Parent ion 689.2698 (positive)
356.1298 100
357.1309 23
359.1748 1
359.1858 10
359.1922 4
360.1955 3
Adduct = [2M+Na]+
Formula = C16H17F2N5O
Instrument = Bruker timsTOF Pro 2
Collision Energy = 40 eV
Ccs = 256.8
